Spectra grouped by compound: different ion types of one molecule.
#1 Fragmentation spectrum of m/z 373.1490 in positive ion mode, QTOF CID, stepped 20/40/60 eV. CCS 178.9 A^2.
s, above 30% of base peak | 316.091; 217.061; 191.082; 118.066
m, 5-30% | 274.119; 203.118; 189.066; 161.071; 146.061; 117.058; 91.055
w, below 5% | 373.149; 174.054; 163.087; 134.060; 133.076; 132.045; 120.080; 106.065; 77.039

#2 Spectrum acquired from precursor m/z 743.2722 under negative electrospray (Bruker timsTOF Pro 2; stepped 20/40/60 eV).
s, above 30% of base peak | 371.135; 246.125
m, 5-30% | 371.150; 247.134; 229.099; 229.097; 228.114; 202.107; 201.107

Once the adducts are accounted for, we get 372.1417 from 373.1490 as [M+H]+; 372.1397 from 743.2722 as [2M-H]-.
1. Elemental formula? C16H19F3N4O3
2. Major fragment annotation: from the [2M-H]- precursor, 246.125 C13H16N3O2-, 228.114 C13H14N3O-
3. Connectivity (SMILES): Cc1ccc(C(=O)NC2CC2)cc1NCC(=O)NC(=O)NCC(F)(F)F
4. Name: N-cyclopropyl-4-methyl-3-[(2-oxo-2-{[(2,2,2-trifluoroethyl)carbamoyl]amino}ethyl)amino]benzamide
